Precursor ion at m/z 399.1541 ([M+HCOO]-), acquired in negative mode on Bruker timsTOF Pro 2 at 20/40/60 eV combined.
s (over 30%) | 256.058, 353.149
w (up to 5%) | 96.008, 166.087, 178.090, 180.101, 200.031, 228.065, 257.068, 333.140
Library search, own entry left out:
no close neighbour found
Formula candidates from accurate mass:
C18H21F3N2O2 (+1.1 ppm), C17H27N2O2PS (+7.9 ppm), C17H29Cl2FO2 (+8.6 ppm), C17H23FN2O5 (-9.0 ppm); 65 CHNOPSFCl formulas within 10 ppm
Molecular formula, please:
C18H21F3N2O2
Determine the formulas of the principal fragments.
353.149 C18H20F3N2O2-; 228.065 C11H9F3NO-
Tentative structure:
O=C(NCc1ccc(C(F)(F)F)cc1)C1CC(=O)N(C2CCCC2)C1
Best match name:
1-cyclopentyl-5-oxo-N-{[4-(trifluoromethyl)phenyl]methyl}pyrrolidine-3-carboxamide
